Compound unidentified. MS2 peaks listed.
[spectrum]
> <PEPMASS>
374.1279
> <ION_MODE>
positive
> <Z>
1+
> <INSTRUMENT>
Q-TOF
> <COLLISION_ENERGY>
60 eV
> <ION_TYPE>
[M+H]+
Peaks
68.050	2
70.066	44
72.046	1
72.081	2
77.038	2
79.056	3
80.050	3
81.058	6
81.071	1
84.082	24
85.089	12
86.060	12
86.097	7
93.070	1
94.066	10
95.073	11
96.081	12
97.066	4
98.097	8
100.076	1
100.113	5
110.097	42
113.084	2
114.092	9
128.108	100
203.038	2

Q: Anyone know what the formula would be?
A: C19H20ClN3O3
Q: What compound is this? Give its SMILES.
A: C1C(C)OC(C)CN1C(=O)Cn1cc(C#N)c(=O)c2cc(C)cc(Cl)c21
